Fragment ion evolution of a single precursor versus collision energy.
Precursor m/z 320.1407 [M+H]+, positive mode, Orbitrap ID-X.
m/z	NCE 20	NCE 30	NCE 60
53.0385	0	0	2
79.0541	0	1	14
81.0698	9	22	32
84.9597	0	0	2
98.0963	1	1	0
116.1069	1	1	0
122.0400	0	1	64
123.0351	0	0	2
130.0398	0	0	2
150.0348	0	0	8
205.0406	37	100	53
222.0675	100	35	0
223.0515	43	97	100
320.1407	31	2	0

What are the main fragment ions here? 222.0675 C10H9FN3O2+, 205.0406 C10H6FN2O2+, 81.0698 C6H9+, 79.0541 C6H7+. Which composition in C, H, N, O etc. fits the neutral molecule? C16H18FN3O3. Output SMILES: O=C(NC1CCC(O)CC1)c1nn(-c2ccccc2F)cc1O. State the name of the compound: 1-(2-fluorophenyl)-4-hydroxy-N-[(1r,4r)-4-hydroxycyclohexyl]-1H-pyrazole-3-carboxamide.
